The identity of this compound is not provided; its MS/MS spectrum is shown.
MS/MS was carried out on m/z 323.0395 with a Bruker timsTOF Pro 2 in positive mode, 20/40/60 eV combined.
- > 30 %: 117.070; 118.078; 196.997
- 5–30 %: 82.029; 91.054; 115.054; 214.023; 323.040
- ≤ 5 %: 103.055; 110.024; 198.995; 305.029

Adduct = [M+H]+
Formula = C14H15BrN2O2
Smiles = c1ccc(CCNC(=O)Cc2ccon2)c(C)c1Br
